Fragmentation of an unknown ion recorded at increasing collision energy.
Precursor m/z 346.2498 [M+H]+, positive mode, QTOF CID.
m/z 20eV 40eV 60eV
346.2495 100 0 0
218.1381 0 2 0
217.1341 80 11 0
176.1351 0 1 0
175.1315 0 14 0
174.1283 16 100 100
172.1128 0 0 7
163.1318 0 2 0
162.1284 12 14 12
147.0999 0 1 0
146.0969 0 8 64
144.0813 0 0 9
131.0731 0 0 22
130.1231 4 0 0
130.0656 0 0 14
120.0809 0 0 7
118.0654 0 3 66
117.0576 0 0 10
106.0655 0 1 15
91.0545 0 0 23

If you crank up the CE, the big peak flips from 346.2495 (C20H32N3O2+) to 174.1283 (C12H16N+).
Fragments	217.1341 C13H17N2O+; 174.1283 C12H16N+; 162.1284 C11H16N+; 146.0969 C10H12N+; 131.0731 C9H9N+; 130.0656 C9H8N+; 118.0654 C8H8N+; 106.0655 C7H8N+
Formula	C20H31N3O2
Smiles	O=C(NCc1ccccc1N1CCCCC1)NCC1CCCC(O)C1
